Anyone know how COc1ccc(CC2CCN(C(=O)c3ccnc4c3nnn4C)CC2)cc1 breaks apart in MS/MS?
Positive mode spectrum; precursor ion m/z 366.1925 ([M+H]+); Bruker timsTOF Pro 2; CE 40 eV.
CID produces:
78.035 13 C5H4N+
121.066 37 C8H9O+
133.052 4 C6H5N4+
147.081 7 C10H11O+
161.046 100 C7H5N4O+
179.057 4
190.073 4 C8H8N5O+
366.193 8 C20H24N5O2+
Ion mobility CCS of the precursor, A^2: 189.7
